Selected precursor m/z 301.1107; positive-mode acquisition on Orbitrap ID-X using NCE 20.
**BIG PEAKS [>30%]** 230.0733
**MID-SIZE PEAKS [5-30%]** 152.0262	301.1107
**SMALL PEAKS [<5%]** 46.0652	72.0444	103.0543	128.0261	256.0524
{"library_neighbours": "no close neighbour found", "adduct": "[M+H]+", "candidate_formulas": "C14H20O5S (+0.9 ppm), C17H17ClN2O (+1.6 ppm), C7H15ClF2N8O (+2.9 ppm), C11H18F2O7 (+4.5 ppm); 21 CHNOPSFCl formulas within 5 ppm", "formula": "C17H17ClN2O", "smiles": "CCN=C1Nc2ccc(Cl)cc2C(C)(c2ccccc2)O1"}
